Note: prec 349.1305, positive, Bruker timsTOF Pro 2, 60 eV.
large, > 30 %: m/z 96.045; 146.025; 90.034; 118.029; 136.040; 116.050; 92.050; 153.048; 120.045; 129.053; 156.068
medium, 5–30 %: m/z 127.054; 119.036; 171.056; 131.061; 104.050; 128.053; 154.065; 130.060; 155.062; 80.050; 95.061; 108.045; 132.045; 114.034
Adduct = [M+H]+
Neutral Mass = 348.1222
Formula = C19H16N4O3
Fragments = 146.025 C8H4NO2+, 136.040 C7H6NO2+, 118.029 C7H4NO+, 96.045 C5H6NO+, 90.034 C6H4N+
Groups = amide; benzene ring; pyridine
Smiles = O=C(Nc1ccncc1)c1cccc(NC(=O)c2conc2C2CC2)c1
